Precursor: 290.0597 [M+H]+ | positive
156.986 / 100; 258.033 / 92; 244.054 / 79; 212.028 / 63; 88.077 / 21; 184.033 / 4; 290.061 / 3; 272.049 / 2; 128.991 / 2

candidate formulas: C7H10F3N3O6 (+0.9 ppm), C12H13ClFNO4 (+2.5 ppm), C9H11N3O8 (-7.6 ppm), C9H17ClFNO4S (-9.2 ppm); 50 CHNOPSFCl formulas within 10 ppm
formula: C12H13ClFNO4
fragments: 258.033 C11H10ClFNO3+; 244.054 C11H12ClFNO2+; 212.028 C10H8ClFNO+; 156.986 C7H3ClFO+; 88.077 C4H10NO+
neutral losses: CH4O (methanol) to 258.033, CH2O2 (formic acid (or H2O + CO)) to 244.054
rdbe: 6
smiles: COCC(C)(NC(=O)c1ccc(Cl)c(F)c1)C(=O)O
instrument: Bruker timsTOF Pro 2
collision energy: 20 eV
ccs: 160.8
